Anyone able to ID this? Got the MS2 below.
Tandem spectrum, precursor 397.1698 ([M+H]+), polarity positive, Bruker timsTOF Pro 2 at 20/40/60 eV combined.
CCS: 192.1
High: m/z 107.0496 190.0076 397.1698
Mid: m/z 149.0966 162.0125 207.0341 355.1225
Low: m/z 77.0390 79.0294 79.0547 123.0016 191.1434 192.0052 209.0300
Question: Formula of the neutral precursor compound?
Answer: C21H24N4O2S
Question: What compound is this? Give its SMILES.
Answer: CC(CCc1ccc(OC(C)C)cc1)NC(=O)c1csc(-c2ncccn2)n1
